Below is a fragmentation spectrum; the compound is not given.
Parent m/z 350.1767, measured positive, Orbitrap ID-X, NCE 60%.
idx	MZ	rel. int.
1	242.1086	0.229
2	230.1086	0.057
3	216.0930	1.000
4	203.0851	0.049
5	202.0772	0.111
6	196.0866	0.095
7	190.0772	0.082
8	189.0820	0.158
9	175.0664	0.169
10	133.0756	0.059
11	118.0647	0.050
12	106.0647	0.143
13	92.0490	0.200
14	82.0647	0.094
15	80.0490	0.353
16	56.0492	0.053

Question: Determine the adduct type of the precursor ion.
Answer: [M+H]+
Question: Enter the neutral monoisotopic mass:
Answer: 349.1703
Question: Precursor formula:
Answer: C20H21FN5+
Question: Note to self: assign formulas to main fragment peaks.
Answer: 242.1086 C14H13FN3+, 216.0930 C12H11FN3+, 80.0490 C5H6N+
Question: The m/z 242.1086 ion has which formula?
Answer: C14H13FN3+
Question: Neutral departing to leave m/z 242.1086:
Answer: C6H8N2
Question: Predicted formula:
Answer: C20H20FN5
Question: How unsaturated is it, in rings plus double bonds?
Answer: 13
Question: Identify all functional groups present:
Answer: tertiary amine; aniline nitrogen; benzene ring; pyridine; piperazine; pyrimidine; aryl fluoride
Question: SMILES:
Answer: Fc1c(-c2ccccc2)ncnc1N1CCN(Cc2ccncc2)CC1
